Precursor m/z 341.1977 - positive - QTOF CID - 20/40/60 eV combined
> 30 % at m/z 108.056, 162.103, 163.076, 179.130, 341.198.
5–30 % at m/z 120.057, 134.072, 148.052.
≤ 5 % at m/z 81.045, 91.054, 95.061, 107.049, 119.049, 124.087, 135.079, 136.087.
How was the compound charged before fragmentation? [M+H]+
What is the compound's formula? C19H24N4O2
In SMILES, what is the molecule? CC(C)c1ccc(C(=O)NC2CCN(c3cccnn3)CC2)c(O)c1
